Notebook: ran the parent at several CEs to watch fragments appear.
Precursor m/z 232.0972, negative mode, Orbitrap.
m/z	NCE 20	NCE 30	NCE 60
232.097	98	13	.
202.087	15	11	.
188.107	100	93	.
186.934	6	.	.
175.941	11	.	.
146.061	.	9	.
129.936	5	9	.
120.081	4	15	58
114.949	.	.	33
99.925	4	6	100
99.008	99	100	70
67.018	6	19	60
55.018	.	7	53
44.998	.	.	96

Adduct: [M-H]-. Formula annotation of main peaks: 202.087 C12H12NO2-; 188.107 C12H14NO-; 120.081 C8H10N-; 99.008 C4H3O3-; 67.018 C4H3O-; 55.018 C3H3O-; 44.998 CHO2-. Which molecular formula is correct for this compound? C13H15NO3. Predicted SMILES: Cc1cccc(N2CC(C(=O)O)CC2=O)c1C.
